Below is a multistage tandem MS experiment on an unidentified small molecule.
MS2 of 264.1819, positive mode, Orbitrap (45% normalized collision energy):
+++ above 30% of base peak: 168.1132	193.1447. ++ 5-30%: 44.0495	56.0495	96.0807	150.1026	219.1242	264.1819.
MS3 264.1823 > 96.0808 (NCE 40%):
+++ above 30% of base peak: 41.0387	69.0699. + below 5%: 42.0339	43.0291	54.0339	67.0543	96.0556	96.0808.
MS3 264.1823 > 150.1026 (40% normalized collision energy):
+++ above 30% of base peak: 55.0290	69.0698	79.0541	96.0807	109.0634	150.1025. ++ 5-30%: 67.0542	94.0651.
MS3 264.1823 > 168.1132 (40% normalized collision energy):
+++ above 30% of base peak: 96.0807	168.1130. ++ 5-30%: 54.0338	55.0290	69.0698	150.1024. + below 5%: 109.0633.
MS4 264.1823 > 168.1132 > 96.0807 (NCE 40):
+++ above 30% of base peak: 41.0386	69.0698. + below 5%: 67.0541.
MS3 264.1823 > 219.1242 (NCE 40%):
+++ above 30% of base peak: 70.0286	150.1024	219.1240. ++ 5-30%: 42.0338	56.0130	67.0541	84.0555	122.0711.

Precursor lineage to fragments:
C13H22N5O+ -(C5H10N2O)-> C8H12N3+
C13H22N5O+ -(C2H7N)-> C11H15N4O+
- Adduct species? [M+H]+
- Best-fit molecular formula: C13H21N5O
- Connectivity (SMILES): CCNC(=O)N1CCn2c(nnc2C2CCCC2)C1
